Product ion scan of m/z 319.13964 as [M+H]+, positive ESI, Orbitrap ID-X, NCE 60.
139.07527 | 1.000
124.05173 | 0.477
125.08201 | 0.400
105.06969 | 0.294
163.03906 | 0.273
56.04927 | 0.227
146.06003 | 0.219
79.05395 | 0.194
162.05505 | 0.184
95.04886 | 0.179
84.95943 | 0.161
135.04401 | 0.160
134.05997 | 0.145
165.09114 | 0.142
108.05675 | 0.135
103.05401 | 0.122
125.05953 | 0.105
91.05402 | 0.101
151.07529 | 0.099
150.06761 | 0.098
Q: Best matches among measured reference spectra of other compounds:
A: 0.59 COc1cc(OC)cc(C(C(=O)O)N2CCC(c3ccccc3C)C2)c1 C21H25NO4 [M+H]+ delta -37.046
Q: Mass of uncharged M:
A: 318.1328
Q: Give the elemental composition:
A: C15H18N4O4
Q: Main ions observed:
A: 163.03906 C9H7O3+, 146.06003 C9H8NO+, 139.07527 C8H11O2+, 125.08201 C5H9N4+, 124.05173 C7H8O2+, 105.06969 C8H9+, 79.05395 C6H7+, 56.04927 C3H6N+
Q: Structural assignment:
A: COc1cc(OC)cc(C(C(=O)O)N2CCn3ncnc3C2)c1
